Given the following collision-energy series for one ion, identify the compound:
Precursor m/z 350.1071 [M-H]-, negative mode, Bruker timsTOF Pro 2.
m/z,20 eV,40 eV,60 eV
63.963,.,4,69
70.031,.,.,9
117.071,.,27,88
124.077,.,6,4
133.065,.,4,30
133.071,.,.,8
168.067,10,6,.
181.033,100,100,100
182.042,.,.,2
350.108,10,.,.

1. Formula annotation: C17H21NO5S
2. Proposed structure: c1cc(S(=O)(=O)CCC(=O)N2CCC(C(=O)O)C2)cc2c1CCC2
3. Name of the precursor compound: 1-[3-(2,3-dihydro-1H-indene-5-sulfonyl)propanoyl]pyrrolidine-3-carboxylic acid
